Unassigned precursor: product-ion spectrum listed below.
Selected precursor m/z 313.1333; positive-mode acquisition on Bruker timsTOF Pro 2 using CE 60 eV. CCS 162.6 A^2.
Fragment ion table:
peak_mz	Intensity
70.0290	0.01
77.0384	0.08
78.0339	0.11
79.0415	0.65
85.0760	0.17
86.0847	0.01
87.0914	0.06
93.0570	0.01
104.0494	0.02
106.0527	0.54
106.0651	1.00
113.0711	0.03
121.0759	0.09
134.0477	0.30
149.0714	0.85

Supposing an [M+H]+ ion, M works out to 313.1333 - 1.0073 = 312.1260 Da.
At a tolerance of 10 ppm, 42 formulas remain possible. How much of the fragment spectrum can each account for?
C21H16N2O -0.8 ppm, 100%
C13H20N4O3S +1.3 ppm, 100%
C14H13FN8 +4.2 ppm, 100%
Equal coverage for C13H20N4O3S and C21H16N2O in the MS/MS; the formula we report is C13H20N4O3S (+1.3 ppm, RDBE 6).
Can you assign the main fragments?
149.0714 C8H9N2O+, loss of C5H12N2O2S
134.0477 C7H6N2O+, loss of C6H15N2O2S
121.0759 C7H9N2+, loss of C6H12N2O3S
106.0651 C7H8N+, loss of C6H13N3O3S
106.0527 C6H6N2+, loss of C7H15N2O3S
85.0760 C4H9N2+, loss of C9H12N2O3S
79.0415 C5H5N+, loss of C8H16N3O3S
78.0339 C5H4N+, loss of C8H17N3O3S
77.0384 C6H5+, loss of C7H16N4O3S
Taken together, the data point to CC(NC(=O)N1CCN(S(C)(=O)=O)CC1)c1cccnc1 (C13H20N4O3S).
